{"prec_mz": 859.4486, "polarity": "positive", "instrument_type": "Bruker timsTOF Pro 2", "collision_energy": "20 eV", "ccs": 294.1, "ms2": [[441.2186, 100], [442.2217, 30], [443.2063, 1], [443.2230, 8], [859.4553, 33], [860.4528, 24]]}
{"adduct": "[2M+Na]+", "formula": "C23H34N2O3S", "precursor_ion": "C46H68N4NaO6S2+", "fragments": "441.2186 C23H34N2NaO3S+"}
